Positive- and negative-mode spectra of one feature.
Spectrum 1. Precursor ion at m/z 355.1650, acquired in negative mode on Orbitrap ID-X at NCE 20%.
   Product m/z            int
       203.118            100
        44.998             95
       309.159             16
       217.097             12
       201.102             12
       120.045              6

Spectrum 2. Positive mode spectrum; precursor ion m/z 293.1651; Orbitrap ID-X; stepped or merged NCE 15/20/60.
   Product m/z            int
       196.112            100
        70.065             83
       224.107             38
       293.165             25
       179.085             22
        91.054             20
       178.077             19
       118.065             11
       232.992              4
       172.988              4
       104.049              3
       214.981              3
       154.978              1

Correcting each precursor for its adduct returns 310.1668 from 355.1650 as [M+HCOO]-, 310.1684 from 293.1651 as [M+H-H2O]+.
{"formula": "C19H22N2O2", "fragments": "from the [M+H-H2O]+ precursor, 224.107 C15H14NO+, 196.112 C14H14N+, 179.085 C14H11+, 91.054 C7H7+, 70.065 C4H8N+", "smiles": "O=C(NC(c1ccccc1)C(O)c1ccccc1)C1CCCN1"}
